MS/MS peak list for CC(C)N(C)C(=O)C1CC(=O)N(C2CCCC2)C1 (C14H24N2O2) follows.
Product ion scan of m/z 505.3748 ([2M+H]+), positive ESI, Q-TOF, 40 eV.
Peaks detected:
98.097 21 C6H12N+
156.102 24 C8H14NO2+
185.129 37 C9H17N2O2+
253.192 100 C14H25N2O2+
CCS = 232.0
